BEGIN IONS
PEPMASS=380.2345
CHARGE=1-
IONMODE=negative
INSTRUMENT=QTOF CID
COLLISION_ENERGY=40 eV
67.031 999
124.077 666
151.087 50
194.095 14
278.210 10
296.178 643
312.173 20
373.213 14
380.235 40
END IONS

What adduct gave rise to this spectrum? [M-H]-. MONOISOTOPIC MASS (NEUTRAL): 381.2416. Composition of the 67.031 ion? C3H3N2-. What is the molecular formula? C23H31N3O2. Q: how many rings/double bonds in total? 10. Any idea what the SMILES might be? O=C(NCC1(Cc2ccccc2)CCCCC1)c1ccnn1C1CCOCC1.
